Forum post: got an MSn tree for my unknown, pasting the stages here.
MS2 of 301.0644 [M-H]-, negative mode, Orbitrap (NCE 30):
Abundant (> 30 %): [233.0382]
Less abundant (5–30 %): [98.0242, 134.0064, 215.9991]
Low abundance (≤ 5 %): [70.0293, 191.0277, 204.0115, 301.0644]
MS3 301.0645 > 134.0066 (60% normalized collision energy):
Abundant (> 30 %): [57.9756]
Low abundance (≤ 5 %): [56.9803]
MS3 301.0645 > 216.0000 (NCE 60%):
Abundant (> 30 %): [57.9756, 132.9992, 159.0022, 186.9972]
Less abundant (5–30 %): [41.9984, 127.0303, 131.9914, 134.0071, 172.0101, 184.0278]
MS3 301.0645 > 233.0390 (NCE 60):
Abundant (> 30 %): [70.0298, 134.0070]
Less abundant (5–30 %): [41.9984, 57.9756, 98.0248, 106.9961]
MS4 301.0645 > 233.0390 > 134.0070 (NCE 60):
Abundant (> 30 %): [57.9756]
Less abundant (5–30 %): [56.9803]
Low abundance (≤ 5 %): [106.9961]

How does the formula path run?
C15H13N2O3S- -(C8H9NO3)-> C7H4NS-
C15H13N2O3S- -(C4H4O)-> C11H9N2O2S- -(C4H5NO2)-> C7H4NS-
{"formula": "C15H14N2O3S", "smiles": "CC(O)(CNC(=O)c1ccc2ncsc2c1)c1ccco1"}
